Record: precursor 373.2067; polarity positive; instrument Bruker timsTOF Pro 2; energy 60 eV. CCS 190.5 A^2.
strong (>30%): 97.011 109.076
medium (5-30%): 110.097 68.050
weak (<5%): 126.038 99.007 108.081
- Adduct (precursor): [M+H]+
- Formula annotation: C20H28N4OS
- Write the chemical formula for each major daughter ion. 126.038 C6H8NS+, 110.097 C7H12N+, 109.076 C6H9N2+, 108.081 C7H10N+, 97.011 C5H5S+, 68.050 C4H6N+
- What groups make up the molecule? amide; tertiary amine; piperidine; thiophene; pyrazole
- Structure, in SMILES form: CC(=O)N(Cc1ccsc1)C1CC12CCN(Cc1c(C)n[nH]c1C)CC2
